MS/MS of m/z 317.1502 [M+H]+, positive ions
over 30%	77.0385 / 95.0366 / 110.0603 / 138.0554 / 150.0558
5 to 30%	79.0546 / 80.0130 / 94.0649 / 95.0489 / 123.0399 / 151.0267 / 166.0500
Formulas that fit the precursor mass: C10H17F5N6 (-1.8 ppm), C17H20N2O4 (+1.9 ppm), C17H20F4O (-6.7 ppm), C16H23F2O2P (+8.1 ppm), C11H25ClN2O6 (+8.9 ppm); 46 CHNOPSFCl formulas within 10 ppm. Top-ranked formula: C17H20N2O4. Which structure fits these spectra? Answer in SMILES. CCOc1ccc(OC)cc1NC(=O)c1noc2c1CCCC2. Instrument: Bruker timsTOF Pro 2. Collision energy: 60 eV. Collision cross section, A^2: 175.0.
